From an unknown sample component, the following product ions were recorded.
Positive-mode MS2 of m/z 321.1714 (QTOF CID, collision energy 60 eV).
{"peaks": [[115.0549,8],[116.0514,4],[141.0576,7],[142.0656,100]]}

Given [M+H]+, one obtains M = 321.1714 - 1.0073 = 320.1641 Da.
Elemental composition C19H20N4O (+1.3 ppm, RDBE 12), picked from 31 formulas within 10 ppm.
How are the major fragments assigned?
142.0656 C10H8N+, loss of C9H13N3O
141.0576 C10H7N+, loss of C9H14N3O
116.0514 C8H6N+, loss of C11H15N3O
Substructures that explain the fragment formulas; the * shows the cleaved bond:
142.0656 *Cc1cccc2cccnc12
141.0576 *Cc1cccc2cccnc12
Structure: O=C(Cc1cccc2cccnc12)N1CCCC1Cn1cccn1 (C19H20N4O).
Isomers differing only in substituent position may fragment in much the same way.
